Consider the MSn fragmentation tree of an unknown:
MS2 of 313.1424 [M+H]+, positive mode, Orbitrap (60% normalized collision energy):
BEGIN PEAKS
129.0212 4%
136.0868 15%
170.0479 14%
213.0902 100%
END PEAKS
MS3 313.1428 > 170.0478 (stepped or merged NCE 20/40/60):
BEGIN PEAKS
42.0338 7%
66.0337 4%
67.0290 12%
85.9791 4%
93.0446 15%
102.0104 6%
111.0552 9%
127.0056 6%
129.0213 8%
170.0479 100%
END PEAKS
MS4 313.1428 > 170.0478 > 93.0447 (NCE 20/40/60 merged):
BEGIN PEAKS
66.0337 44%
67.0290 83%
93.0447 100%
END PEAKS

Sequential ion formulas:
C14H22ClN4O2+ -(C7H13NO2)-> C7H9ClN3+ -(C2H4ClN)-> C5H5N2+
formula: C14H21ClN4O2
smiles: Cc1nc(Cl)cc(N2CCN(C(=O)OC(C)(C)C)CC2)n1
